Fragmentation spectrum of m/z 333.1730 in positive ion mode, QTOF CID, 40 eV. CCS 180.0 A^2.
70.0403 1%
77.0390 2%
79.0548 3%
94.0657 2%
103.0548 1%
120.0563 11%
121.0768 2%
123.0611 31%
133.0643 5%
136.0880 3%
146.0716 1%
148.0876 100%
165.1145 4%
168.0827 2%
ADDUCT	[M+H]+
CANDIDATE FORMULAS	C17H21FN4O2 (+2.6 ppm), C17H30ClO2P (-4.4 ppm), C10H26F2N6S2 (+8.7 ppm), C14H22F6N2 (-9.0 ppm); 41 CHNOPSFCl formulas within 10 ppm
FORMULA	C17H21FN4O2
FRAGMENTS	133.0643 C9H9O+; 123.0611 C8H8F+
GROUPS	amide, alcohol, benzene ring, aryl fluoride
SMILES	OC1CC(c2nnc[nH]2)CC1CNC(=O)Cc1cc(C)ccc1F
NAME	2-(2-fluoro-5-methylphenyl)-N-{[(1R,2R)-2-hydroxy-4-(4H-1,2,4-triazol-3-yl)cyclopentyl]methyl}acetamide
